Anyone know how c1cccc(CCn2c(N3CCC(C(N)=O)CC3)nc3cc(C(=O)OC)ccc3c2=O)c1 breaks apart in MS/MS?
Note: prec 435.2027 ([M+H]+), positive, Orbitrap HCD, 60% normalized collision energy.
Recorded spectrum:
77.038	25
79.054	88
95.049	28
103.054	70
105.069	999
203.045	38
232.071	361
258.087	79
286.118	234
314.113	99
